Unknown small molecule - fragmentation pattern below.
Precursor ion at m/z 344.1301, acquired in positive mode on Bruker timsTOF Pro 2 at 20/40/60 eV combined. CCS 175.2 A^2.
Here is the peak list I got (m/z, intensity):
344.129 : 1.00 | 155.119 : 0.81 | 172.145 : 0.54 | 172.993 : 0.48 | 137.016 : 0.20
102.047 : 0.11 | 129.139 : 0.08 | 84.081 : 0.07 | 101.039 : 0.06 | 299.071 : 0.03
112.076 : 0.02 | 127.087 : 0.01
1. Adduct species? [M+H]+
2. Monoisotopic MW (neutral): 343.1218
3. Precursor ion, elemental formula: C16H24Cl2N3O+
4. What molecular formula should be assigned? C16H23Cl2N3O
5. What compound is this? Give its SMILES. c1c(Cl)ccc(C(C)NC(=O)N2CCC(CN(C)C)C2)c1Cl
6. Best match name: N-[1-(2,4-dichlorophenyl)ethyl]-3-[(dimethylamino)methyl]pyrrolidine-1-carboxamide
